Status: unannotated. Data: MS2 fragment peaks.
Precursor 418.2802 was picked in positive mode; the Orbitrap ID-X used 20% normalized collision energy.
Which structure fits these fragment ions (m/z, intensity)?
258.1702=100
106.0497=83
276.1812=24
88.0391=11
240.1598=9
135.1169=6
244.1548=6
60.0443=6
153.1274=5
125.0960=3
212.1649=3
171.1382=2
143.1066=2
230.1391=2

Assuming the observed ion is [M+H]+, M is 418.2802 - 1.0073 = 417.2729 Da.
16 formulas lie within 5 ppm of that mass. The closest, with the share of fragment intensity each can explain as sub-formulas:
C21H39NO7 +0.6 ppm, 100%
C22H35N5O3 -2.6 ppm, 59%
C13H37FN9O3P -2.8 ppm, 78%
C22H40FNO3S +3.9 ppm, 50%
The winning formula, C21H39NO7, shows a +0.6 ppm deviation and RDBE 3.
Sub-formulas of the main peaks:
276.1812 C13H26NO5+, loss of C8H14O2
258.1702 C13H24NO4+, loss of C8H16O3
240.1598 C13H22NO3+, loss of C8H18O4
106.0497 C3H8NO3+, loss of C18H32O4
88.0391 C3H6NO2+, loss of C18H34O5
Identity: 3-hydroxy-2-[[3-(3-hydroxy-6-methylheptanoyl)oxy-8-methylnonanoyl]amino]propanoic acid, C21H39NO7, structure C(=O)(CC(CCCCC(C)C)OC(=O)CC(O)CCC(C)C)NC(CO)C(=O)O.
What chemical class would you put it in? Organic acids and derivatives > Carboxylic acids and derivatives > Amino acids, peptides, and analogues
